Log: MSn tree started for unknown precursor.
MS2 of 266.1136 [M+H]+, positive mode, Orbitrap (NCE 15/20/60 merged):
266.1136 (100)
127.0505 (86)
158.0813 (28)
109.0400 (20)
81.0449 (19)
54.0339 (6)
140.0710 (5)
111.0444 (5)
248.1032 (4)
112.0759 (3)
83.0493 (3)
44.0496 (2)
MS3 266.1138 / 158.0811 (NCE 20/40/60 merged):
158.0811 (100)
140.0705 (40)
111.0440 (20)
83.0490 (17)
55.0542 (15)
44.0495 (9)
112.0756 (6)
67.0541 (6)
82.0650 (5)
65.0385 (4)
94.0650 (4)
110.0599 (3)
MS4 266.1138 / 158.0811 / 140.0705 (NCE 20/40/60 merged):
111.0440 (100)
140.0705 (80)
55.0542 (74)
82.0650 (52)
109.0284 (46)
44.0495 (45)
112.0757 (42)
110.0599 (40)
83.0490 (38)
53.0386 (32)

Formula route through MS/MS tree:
C12H16N3O4+, minus C5H4N2O gives C7H12NO3+, minus H2O gives C7H10NO2+
What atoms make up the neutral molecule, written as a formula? C12H15N3O4
Proposed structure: Cc1nc(C(=O)N2CC3COCC3(C(=O)O)C2)c[nH]1
